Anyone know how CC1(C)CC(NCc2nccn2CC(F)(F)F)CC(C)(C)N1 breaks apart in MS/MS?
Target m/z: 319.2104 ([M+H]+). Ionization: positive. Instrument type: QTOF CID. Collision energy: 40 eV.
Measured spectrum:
{"mz": [84.081, 140.144, 151.048, 163.049, 169.171, 180.075, 206.091], "rel_int": [3, 24, 30, 100, 8, 5, 11], "annotation": ["C5H10N+", "C9H18N+", "C5H6F3N2+", "C6H6F3N2+", "C10H21N2+", "C6H9F3N3+", "C8H11F3N3+"]}
